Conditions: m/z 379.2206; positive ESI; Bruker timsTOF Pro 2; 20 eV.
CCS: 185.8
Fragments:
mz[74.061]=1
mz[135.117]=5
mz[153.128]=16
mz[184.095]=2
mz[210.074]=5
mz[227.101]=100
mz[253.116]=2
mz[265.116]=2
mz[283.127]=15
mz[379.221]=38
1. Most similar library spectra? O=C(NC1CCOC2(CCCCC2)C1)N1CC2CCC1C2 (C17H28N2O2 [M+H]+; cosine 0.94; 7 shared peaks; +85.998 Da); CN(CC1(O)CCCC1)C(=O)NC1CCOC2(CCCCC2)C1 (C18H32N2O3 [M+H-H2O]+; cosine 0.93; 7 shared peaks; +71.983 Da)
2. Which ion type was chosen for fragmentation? [M+H]+
3. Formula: C18H29F3N2O3
4. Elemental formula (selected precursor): C18H30F3N2O3+
5. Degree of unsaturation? 4
6. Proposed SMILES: O=C(NC1CCOC2(CCCCC2)C1)N1CCCC(C(O)C(F)(F)F)C1
